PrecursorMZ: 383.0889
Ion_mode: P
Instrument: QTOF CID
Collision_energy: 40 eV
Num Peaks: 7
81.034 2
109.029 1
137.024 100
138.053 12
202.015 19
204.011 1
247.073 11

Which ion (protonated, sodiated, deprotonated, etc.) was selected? [M+H]+
Molecular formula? C14H17F3N2O5S
Give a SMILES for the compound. CN(C)S(=O)(=O)C1CN(C(=O)c2c(O)cccc2O)CC1C(F)(F)F
